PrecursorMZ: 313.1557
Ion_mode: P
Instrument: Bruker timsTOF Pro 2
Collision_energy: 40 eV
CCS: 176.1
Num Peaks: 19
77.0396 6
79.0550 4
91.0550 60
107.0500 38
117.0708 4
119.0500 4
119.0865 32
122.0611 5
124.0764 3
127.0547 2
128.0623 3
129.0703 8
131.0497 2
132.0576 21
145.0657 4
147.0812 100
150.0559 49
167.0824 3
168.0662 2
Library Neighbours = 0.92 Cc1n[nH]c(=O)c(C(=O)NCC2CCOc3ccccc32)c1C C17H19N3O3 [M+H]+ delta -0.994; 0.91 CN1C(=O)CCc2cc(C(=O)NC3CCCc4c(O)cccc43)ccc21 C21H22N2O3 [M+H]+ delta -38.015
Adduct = [M+H]+
Neutral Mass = 312.1474
Formula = C18H20N2O3
Precursor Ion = C18H21N2O3+
Groups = amide, benzene ring
Smiles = C1Cc2ccccc2OCC1NC(=O)c1noc2c1CCCC2
